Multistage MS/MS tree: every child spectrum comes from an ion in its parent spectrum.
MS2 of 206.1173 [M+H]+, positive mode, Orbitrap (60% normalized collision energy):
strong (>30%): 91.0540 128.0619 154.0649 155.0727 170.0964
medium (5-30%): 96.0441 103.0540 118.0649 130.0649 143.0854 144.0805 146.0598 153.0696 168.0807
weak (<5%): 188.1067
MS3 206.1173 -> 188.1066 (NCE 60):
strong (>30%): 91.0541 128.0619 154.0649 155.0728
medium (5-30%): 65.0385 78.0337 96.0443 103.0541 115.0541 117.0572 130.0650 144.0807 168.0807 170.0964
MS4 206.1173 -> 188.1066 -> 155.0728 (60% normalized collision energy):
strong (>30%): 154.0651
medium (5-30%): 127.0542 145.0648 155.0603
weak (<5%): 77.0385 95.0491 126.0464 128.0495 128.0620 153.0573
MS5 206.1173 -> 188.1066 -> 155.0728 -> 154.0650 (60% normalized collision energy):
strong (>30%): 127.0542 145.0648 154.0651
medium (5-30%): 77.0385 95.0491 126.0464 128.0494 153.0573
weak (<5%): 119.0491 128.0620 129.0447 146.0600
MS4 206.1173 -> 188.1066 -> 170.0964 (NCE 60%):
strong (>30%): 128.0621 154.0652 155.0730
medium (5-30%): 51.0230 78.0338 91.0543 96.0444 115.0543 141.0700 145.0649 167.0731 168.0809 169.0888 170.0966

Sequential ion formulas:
C12H16NO2+ -(H2O)-> C12H14NO+ -(CH5O)-> C11H9N+ -(H)-> C11H8N+
C12H16NO2+ -(H2O)-> C12H14NO+ -(H2O)-> C12H12N+
Candidate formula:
C12H15NO2
Structure, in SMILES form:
Cc1ccc(N2CCCC2)c(C(=O)O)c1
Proposed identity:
5-methyl-2-(pyrrolidin-1-yl)benzoic acid
